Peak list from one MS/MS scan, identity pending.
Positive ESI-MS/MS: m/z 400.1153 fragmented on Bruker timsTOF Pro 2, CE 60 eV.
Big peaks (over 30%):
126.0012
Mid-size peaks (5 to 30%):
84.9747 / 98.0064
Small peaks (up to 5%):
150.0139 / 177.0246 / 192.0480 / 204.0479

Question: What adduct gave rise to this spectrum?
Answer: [M+H]+
Question: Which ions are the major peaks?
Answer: 126.0012 C5H4NOS+, 98.0064 C4H4NS+
Question: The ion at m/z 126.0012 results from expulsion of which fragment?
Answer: C15H18N2OS
Question: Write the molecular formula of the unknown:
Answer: C20H21N3O2S2
Question: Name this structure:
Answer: 4-[4-(2-methoxyphenyl)-1,3-thiazol-2-yl]-1-(3-methyl-1,2-thiazole-4-carbonyl)piperidine
Question: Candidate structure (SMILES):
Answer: C1CN(C(=O)c2csnc2C)CCC1c1nc(-c2ccccc2OC)cs1
